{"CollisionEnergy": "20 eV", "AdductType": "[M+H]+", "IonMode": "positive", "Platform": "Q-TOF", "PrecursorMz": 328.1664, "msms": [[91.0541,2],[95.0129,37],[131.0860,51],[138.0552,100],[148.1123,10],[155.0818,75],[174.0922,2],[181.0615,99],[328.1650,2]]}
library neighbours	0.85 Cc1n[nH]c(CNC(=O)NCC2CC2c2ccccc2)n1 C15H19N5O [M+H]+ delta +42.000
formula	C18H21N3O3
fragments	181.0615 C8H9N2O3+; 155.0818 C7H11N2O2+; 138.0552 C7H8NO2+
smiles	O=C(NCCNC(=O)c1ccco1)NCC1CC1c1ccccc1
name	N-[2-({[(2-phenylcyclopropyl)methyl]carbamoyl}amino)ethyl]furan-2-carboxamide
